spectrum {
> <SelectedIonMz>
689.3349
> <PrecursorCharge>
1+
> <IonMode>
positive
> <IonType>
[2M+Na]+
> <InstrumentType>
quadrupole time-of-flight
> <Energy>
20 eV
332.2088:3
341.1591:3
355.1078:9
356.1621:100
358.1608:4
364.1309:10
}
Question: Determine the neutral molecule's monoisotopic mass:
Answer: 333.1722
Question: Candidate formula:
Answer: C14H27N3O4S
Question: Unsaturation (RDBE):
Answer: 3
